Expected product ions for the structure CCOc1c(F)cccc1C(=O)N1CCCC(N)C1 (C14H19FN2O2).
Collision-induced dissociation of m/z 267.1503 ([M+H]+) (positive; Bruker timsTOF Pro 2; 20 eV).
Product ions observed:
267.150: 244 (C14H20FN2O2+), 250.124: 312 (C14H17FNO2+), 167.051: 999 (C9H8FO2+), 139.056: 163 (C8H8FO+), 139.020: 64 (C7H4FO2+), 84.081: 47 (C5H10N+).
